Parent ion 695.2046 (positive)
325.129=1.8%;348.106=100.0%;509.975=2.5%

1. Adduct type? [2M+H]+
2. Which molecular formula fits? C15H16F3NO5
3. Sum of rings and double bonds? 7
4. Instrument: Bruker timsTOF Pro 2
5. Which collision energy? 40 eV
6. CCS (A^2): 240.0
